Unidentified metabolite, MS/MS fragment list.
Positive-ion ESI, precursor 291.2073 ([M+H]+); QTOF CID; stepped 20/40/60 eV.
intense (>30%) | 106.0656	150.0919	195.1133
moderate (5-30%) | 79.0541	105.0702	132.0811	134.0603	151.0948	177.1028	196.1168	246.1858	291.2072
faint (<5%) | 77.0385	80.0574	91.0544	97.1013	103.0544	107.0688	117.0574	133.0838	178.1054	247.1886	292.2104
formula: C17H26N2O2
smiles: NC(=O)C(NCCOC1CCCCCC1)c1ccccc1
